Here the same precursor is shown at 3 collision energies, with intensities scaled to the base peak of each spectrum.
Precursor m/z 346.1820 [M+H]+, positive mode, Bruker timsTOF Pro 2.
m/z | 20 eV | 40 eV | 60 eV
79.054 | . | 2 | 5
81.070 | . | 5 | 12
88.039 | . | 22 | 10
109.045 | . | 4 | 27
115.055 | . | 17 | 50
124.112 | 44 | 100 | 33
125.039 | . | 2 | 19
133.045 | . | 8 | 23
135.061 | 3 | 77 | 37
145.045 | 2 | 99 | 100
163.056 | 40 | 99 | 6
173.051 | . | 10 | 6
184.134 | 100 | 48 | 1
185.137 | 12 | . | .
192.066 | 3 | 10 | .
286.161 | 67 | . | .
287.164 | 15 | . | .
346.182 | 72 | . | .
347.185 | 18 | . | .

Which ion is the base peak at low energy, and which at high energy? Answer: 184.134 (C10H18NO2+) and 145.045 (C10H6F+), respectively.
Assign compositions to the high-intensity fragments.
286.161 C18H21FNO+; 192.066 C10H10NO3+; 184.134 C10H18NO2+; 163.056 C10H8FO+; 145.045 C10H6F+; 135.061 C9H8F+; 133.045 C9H6F+; 125.039 C10H5+
What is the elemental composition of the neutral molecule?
C20H24FNO3
Inferred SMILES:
COC(=O)C1CC2CCCCC2N1C(=O)C1CC1c1ccc(F)cc1
